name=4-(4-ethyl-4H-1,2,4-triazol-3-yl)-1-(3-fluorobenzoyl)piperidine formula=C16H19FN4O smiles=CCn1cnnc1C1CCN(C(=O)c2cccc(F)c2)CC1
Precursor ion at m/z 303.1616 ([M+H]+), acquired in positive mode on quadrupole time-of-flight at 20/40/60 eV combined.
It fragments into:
strong (>30%): 95.0299 123.0250 303.1621
medium (5-30%): 75.0232 82.0655
weak (<5%): 74.0154 98.0721 179.1298
